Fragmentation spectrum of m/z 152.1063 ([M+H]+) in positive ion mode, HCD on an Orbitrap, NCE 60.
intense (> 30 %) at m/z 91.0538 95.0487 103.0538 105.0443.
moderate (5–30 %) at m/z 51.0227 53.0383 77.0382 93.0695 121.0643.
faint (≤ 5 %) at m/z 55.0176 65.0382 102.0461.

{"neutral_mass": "151.0997", "precursor_ion": "C9H14NO+", "fragments": "121.0643 C8H9O+; 103.0538 C8H7+; 102.0461 C8H6+; 95.0487 C6H7O+; 93.0695 C7H9+; 91.0538 C7H7+; 77.0382 C6H5+; 65.0382 C5H5+", "neutral_losses": "CH5N (methylamine) to 121.0643", "diagnostic_ions": "91.0538 = benzyl/tropylium, 77.0382 = phenyl", "formula": "C9H13NO", "rdbe": "4", "class": "Benzenoids > Benzene and substituted derivatives", "np_class": "Alkaloids / Tyrosine alkaloids", "groups": "phenol; secondary amine; benzene ring", "smiles": "CNCCc1ccc(O)cc1", "name": "N-Methyltyramine"}
